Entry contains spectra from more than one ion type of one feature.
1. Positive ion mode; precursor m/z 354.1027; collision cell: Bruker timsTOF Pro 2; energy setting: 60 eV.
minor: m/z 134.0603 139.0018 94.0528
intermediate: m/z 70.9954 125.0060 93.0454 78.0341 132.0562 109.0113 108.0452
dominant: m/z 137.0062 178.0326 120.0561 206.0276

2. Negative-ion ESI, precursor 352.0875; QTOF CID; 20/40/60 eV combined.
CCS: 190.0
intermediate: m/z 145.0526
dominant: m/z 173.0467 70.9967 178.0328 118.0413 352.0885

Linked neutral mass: 353.0954 from 354.1027 as [M+H]+; 353.0948 from 352.0875 as [M-H]-
FORMULA	C17H15N5O2S
FRAGMENTS	from the [M-H]- precursor, 178.0328 C9H8NOS-; 173.0467 C8H5N4O-; 145.0526 C7H5N4-; 118.0413 C6H4N3-
SMILES	Cc1ccc(-c2nc(C)c(C(=O)NCc3nnc4ccccn34)s2)o1
